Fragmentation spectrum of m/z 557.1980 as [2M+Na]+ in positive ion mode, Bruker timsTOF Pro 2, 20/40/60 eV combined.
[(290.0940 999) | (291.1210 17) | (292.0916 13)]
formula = C12H17N3O2S
rdbe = 6
